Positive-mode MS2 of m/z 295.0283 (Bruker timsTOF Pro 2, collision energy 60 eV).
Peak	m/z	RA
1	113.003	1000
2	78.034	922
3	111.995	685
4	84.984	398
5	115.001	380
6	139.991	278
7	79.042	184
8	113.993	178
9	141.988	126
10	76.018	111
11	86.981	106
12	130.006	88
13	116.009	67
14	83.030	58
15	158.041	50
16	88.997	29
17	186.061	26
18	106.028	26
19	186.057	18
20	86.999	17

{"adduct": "[M+H]+", "formula": "C13H8ClFN2O3", "smiles": "O=C(O)c1cc(NC(=O)c2ccncc2Cl)ccc1F"}
